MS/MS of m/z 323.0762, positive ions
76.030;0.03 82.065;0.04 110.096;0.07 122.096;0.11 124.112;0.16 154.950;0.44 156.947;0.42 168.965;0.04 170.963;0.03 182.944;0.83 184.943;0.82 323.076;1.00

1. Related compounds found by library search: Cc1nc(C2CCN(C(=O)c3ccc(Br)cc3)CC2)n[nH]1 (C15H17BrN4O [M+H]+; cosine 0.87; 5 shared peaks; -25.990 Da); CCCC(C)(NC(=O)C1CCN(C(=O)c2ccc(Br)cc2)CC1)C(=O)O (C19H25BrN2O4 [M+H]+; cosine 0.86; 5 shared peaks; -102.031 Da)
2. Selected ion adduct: [M+H]+
3. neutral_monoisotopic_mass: 322.0681
4. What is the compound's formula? C15H19BrN2O
5. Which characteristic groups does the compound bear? amide; tertiary amine; benzene ring; pyrrolidine; aryl bromide
6. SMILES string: O=C(NCC1CCN(C2CC2)C1)c1ccc(Br)cc1
7. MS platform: Bruker timsTOF Pro 2
8. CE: 20/40/60 eV combined
9. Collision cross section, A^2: 167.6
